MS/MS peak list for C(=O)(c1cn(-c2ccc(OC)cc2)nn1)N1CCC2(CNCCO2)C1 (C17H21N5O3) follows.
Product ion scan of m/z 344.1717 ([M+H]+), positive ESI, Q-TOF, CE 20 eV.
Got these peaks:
70.065 8 C4H8N+
74.061 4 C3H8NO+
111.056 4 C5H7N2O+
112.076 3 C6H10NO+
126.092 7 C7H12NO+
141.066 9 C6H9N2O2+
141.103 4 C7H13N2O+
143.118 35 C7H15N2O+
169.098 18 C8H13N2O2+
174.055 100
176.071 61
192.066 4
215.119 3
243.114 8
288.171 7
344.172 41 C17H22N5O3+
